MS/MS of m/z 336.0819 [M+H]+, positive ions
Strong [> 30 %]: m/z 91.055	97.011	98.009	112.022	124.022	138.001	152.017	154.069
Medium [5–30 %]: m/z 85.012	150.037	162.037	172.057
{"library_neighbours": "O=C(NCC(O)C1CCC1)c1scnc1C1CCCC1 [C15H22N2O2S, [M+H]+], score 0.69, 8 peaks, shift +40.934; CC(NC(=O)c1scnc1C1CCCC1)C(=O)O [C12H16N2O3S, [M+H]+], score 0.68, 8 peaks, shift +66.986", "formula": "C15H14FN3O3S", "rdbe": "10", "smiles": "O=C(Nc1cc([N+](=O)[O-])ccc1F)c1scnc1C1CCCC1", "instrument": "Bruker timsTOF Pro 2", "collision_energy": "60 eV", "ccs": "180.6"}
